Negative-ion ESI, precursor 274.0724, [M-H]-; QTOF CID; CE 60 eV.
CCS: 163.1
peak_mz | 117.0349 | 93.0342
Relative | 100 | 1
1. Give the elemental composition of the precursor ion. C14H12NO5-
2. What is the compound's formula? C14H13NO5
3. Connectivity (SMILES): c12ccccc1c(C(=O)N1CCOCC1C(=O)O)co2
4. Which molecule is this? 4-(1-benzofuran-3-carbonyl)morpholine-3-carboxylic acid
